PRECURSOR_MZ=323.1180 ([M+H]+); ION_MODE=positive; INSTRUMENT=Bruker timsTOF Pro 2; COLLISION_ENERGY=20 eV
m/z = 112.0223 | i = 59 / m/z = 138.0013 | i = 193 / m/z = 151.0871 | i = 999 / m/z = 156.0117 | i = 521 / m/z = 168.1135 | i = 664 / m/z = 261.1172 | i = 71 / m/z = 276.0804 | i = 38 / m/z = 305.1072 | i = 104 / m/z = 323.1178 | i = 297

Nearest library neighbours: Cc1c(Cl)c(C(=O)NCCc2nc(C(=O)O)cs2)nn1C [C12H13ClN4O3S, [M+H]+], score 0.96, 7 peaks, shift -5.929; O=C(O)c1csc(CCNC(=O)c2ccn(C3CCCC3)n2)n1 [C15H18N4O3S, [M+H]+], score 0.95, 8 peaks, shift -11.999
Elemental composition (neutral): C14H18N4O3S
Resolved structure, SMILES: c1(CCNC(=O)c2cc(C(C)C)n(C)n2)nc(C(=O)O)cs1
What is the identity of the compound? 2-(2-{[1-methyl-5-(propan-2-yl)-1H-pyrazol-3-yl]formamido}ethyl)-1,3-thiazole-4-carboxylic acid
